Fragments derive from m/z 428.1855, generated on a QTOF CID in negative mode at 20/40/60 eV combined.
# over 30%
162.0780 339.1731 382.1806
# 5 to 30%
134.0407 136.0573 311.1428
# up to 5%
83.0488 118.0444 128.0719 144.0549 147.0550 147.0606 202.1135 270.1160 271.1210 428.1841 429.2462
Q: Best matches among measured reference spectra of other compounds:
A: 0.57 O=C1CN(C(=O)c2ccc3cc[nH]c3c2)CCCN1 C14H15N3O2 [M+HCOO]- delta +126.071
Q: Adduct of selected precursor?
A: [M+HCOO]-
Q: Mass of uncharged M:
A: 383.1870
Q: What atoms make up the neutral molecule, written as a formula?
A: C19H22FN7O
Q: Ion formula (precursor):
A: C20H23FN7O3-
Q: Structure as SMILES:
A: Cc1nc(N2CCN(C(C(N)=O)c3ccc(F)cc3)CC2)c2cnn(C)c2n1
